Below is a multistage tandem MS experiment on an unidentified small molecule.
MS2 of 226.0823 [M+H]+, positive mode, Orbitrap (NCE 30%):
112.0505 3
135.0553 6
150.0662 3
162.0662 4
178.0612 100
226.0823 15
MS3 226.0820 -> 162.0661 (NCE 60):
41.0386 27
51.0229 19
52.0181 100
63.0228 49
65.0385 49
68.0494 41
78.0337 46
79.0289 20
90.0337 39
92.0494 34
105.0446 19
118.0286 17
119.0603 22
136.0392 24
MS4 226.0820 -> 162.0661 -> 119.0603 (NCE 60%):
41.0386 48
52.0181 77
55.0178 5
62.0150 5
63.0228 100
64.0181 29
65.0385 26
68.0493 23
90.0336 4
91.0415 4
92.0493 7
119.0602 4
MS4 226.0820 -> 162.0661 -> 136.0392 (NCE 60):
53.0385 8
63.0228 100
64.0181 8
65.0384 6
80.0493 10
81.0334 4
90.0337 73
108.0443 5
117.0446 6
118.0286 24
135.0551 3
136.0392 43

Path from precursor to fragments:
C9H12N3O4+ -(CH4O3)-> C8H8N3O+ -(CHNO)-> C7H7N2+
FORMULA	C9H11N3O4
CLASS	Organooxygen compounds / Ethers
SMILES	N=c1ccn2c(n1)OC1C(O)C(CO)OC12
NAME	Ancitabine
